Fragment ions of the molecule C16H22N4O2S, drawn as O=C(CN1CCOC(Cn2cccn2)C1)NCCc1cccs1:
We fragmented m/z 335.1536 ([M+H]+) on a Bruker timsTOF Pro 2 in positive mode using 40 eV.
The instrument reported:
m/z Int.
70.0656 67
72.0444 30
81.0453 26
82.0653 32
84.0811 54
107.0611 152
111.0270 113
112.0764 1000
125.0719 259
137.0716 67
180.1138 783
CCS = 176.7
